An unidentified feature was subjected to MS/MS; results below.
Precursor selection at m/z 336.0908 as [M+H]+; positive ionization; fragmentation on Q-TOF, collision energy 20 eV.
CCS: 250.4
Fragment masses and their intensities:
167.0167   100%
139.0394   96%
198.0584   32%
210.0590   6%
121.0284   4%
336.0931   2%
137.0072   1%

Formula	C16H17NO5S
Groups	carboxylic acid, amide, furan, thiophene
Smiles	Cc1oc(CN(C)C(=O)c2cc3c(s2)CCOC3)cc1C(=O)O
